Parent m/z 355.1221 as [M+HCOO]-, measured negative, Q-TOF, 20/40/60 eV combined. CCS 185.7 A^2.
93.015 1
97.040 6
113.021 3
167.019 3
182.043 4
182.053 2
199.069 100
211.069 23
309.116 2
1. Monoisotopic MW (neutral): 310.1241
2. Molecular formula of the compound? C14H16F2N4O2
3. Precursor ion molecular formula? C15H17F2N4O4-
4. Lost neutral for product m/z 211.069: C5H8N2O3
5. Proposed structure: Cc1noc(CCNC(=O)NC(C)c2ccc(F)c(F)c2)n1
